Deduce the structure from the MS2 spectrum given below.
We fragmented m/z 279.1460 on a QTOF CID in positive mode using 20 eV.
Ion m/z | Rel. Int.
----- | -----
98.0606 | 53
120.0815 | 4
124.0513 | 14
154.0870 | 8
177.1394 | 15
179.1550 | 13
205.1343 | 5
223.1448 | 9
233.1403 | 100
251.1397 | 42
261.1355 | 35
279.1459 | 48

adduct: [M+H]+
neutral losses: H2O (water) to 261.1355, CH2O2 (formic acid (or H2O + CO)) to 233.1403
formula: C13H18N4O3
smiles: Cc1c(C(=O)N2CCC3(C(=O)O)CCCC23)nnn1C
